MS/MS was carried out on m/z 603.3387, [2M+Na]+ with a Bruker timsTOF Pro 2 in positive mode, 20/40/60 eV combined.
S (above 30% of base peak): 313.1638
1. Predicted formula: C15H22N4O2
